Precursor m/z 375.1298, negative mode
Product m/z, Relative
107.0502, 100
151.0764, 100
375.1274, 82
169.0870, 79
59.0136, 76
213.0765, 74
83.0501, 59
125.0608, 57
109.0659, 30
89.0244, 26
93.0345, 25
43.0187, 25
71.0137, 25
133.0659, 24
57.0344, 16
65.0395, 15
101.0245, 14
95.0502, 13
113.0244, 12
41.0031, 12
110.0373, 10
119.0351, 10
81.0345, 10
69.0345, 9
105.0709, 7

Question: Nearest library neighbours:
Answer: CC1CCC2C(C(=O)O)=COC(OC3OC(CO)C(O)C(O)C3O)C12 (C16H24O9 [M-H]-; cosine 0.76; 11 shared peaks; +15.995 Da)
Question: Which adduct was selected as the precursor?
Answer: [M-H]-
Question: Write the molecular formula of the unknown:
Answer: C16H24O10
Question: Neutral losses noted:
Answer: C6H10O5 (an anhydrohexose) to 213.0765
Question: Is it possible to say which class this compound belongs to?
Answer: Prenol lipids / Terpene glycosides
Question: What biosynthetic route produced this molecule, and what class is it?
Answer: Terpenoids > Monoterpenoids > Iridoids monoterpenoids
Question: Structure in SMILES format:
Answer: C1CC2C(C(=O)O)=COC(OC3OC(CO)C(O)C(O)C3O)C2C1(C)O
Question: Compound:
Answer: Mussaenosidic acid
Question: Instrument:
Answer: Orbitrap ID-X, MSn scans merged into one pseudo-MS2
Question: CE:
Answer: NCE 20/30/40/60 merged
